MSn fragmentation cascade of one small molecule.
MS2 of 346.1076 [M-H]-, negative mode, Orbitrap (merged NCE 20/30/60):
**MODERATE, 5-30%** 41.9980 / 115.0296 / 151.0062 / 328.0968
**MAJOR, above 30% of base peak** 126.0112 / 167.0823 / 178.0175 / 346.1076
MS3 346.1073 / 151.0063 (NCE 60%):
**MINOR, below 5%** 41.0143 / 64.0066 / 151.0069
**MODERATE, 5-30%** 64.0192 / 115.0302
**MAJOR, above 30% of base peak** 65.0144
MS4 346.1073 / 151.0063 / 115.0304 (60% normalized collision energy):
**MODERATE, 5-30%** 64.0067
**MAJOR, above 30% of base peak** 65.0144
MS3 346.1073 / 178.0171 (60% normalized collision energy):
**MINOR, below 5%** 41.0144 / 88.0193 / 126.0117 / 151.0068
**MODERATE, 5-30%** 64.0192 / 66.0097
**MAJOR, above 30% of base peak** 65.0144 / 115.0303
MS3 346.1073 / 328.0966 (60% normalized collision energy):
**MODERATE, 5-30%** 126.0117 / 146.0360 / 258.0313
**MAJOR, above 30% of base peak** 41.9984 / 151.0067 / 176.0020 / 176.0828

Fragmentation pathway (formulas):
C16H17ClN5O2-, minus C8H12N2O2 gives C8H5ClN3-
C16H17ClN5O2-, minus H2O gives C16H15ClN5O-
Determine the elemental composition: C16H18ClN5O2. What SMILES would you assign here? NC(=O)C1(NC(=O)c2cnn(-c3ccc(Cl)cc3)n2)CCCCC1.
